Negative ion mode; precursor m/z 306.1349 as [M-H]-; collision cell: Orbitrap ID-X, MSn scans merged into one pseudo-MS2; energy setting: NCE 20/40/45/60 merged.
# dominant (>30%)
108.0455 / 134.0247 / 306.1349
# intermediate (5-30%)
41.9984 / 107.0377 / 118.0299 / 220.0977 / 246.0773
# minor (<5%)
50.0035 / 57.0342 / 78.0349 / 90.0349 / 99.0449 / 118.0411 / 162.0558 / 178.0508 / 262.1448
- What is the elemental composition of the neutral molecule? C16H21NO5
- Main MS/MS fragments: 246.0773 C13H12NO4-; 220.0977 C12H14NO3-; 134.0247 C7H4NO2-; 118.0299 C7H4NO-; 108.0455 C6H6NO-; 107.0377 C6H5NO-; 57.0342 C3H5O-; 41.9984 CNO-
- Any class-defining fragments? 41.9984 = cyanate
- Identify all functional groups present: carboxylic acid, amide, benzene ring
- Structure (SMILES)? CCCOc1ccccc1NC(=O)C1CC(C)C(C(=O)O)O1
- Which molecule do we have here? rac-(2R,3R,5R)-3-methyl-5-[(2-propoxyphenyl)carbamoyl]oxolane-2-carboxylic acid
